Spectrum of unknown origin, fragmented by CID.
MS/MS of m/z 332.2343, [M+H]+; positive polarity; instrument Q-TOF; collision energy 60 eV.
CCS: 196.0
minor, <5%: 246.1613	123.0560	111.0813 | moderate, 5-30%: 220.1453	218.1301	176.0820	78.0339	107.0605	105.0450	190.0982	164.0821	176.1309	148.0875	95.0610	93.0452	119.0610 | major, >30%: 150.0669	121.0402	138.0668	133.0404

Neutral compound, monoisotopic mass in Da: 331.2260
Precursor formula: C19H30N3O2+
Assign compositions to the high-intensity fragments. 220.1453 C12H18N3O+; 218.1301 C12H16N3O+; 150.0669 C7H8N3O+; 133.0404 C7H5N2O+; 121.0402 C6H5N2O+
Deduce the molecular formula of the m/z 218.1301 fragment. C12H16N3O+
Which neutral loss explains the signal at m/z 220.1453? C7H12O
Candidate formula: C19H29N3O2
RDB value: 7
Key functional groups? amide, pyridine, piperidine
Output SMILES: CC1CCCN(c2cc(C(=O)NC3CC(C)OC(C)C3)ccn2)C1
